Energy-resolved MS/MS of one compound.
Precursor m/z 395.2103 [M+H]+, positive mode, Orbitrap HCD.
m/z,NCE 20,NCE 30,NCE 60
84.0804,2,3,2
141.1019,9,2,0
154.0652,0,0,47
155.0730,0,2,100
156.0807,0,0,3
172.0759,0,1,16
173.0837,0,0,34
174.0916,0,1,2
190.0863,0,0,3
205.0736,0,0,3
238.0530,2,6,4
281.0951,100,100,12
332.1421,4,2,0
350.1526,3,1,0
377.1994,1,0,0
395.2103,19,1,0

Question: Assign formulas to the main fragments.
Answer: 281.0951 C13H17N2O3S+; 173.0837 C11H11NO+; 172.0759 C11H10NO+; 154.0652 C11H8N+
Question: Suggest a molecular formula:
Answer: C19H30N4O3S
Question: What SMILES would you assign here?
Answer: CNC1CCCN(C(=O)c2cc(S(=O)(=O)N(C)C)ccc2N2CCCC2)C1
